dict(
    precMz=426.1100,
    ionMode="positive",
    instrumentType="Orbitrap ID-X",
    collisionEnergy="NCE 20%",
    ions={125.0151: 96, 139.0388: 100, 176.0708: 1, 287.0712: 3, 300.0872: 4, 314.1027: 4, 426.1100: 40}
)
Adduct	[M+H]+
Candidate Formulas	C21H22ClF2NO2S (-0.1 ppm), C22H20NO6P (-0.2 ppm), C23H20ClNO5 (-0.7 ppm); 114 CHNOPSFCl formulas within 5 ppm
Formula	C23H20ClNO5
Diagnostic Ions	125.0151 = chlorobenzyl
Smiles	COC(=O)c1ccc(COc2cccc3c2CCN(Cc2ccc(Cl)cc2)C3=O)o1
